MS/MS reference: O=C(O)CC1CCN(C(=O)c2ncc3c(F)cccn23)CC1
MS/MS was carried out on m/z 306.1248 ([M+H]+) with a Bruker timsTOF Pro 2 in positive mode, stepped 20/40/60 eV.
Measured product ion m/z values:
82.065; 2,
108.025; 46,
135.036; 100,
163.031; 94,
244.089; 7,
288.115; 22,
306.125; 67
